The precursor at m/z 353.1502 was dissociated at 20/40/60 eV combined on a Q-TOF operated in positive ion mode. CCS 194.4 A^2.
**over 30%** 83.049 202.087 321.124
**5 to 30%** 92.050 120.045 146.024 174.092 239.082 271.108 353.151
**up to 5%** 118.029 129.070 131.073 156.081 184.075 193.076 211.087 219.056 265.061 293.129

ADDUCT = [M+H]+
FORMULA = C20H20N2O4
SMILES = COC(=O)c1cccc(NC(=O)c2cccc(NC(=O)C3CC3C)c2)c1
